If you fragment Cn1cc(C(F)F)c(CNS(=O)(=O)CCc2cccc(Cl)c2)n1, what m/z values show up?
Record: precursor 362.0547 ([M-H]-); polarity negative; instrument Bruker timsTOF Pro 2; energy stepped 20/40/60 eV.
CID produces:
strong (>30%): 224.0308
medium (5-30%): 91.0299 111.0359 206.0208
weak (<5%): 64.9698
CCS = 185.0
